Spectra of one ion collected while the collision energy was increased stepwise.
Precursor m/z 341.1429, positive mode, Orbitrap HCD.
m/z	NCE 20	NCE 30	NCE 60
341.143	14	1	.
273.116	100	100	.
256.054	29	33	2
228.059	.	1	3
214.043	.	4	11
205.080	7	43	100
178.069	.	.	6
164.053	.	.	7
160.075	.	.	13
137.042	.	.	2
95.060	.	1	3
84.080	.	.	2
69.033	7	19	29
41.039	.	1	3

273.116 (C14H17N4S+) dominates at low energy and 205.080 (C11H13N2S+) at high energy.
- Ion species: [M+H]+
- Annotate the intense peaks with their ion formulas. 273.116 C14H17N4S+, 205.080 C11H13N2S+, 69.033 C4H5O+
- Elemental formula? C18H20N4OS
- Give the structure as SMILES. Cc1cc(C)c2nc(N(CCn3cccn3)C(=O)C3CC3)sc2c1
